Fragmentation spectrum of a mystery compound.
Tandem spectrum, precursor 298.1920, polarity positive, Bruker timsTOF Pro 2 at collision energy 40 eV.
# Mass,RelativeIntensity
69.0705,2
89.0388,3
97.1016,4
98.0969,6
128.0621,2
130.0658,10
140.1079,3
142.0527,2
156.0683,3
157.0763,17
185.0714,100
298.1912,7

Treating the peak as [M+H]+ leaves a neutral of 298.1920 - 1.0073 = 297.1847 Da.
Of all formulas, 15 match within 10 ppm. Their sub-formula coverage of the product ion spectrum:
C18H23N3O +2.1 ppm, 100%
C8H21F2N9O +3.4 ppm, 94%
C11H20FN9 +7.2 ppm, 87%
Fragment-based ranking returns C18H23N3O; error = +2.1 ppm, RDBE = 9.
Working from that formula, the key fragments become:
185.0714 C11H9N2O+, loss of C7H15N
157.0763 C10H9N2+, loss of C8H15NO
130.0658 C9H8N+, loss of C9H16N2O
98.0969 C6H12N+, loss of C12H12N2O
97.1016 C7H13+, loss of C11H11N3O
The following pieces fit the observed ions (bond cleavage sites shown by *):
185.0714 *C(=O)c1ccc(-n2cccn2)c(C)c1
157.0763 *c1ccc(-n2cccn2)c(C)c1
97.1016 *CCC(C)(C)CC*
Record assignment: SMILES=Cc1cc(C(=O)N2CCC(C)(C)CC2)ccc1-n1cccn1; formula=C18H23N3O
